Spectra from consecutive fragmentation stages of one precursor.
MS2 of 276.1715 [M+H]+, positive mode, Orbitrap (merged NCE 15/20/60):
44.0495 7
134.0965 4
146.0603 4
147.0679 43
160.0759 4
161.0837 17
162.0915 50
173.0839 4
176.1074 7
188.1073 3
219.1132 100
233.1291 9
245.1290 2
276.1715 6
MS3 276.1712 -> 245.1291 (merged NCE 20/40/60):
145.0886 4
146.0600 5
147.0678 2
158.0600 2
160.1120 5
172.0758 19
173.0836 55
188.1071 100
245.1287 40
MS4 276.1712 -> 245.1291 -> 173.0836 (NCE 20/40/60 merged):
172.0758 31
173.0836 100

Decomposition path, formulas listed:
C15H22N3O2+ -(CH5N)-> C14H17N2O2+ -(C3H6NO)-> C11H11NO+
FORMULA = C15H21N3O2
CLASS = Indoles and derivatives / Pyrroloindoles
NP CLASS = Alkaloids > Tryptophan alkaloids > Pyrroloindole alkaloids
NAME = physostigmine
SMILES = CNC(=O)Oc1ccc2c(c1)C1(C)CCN(C)C1N2C
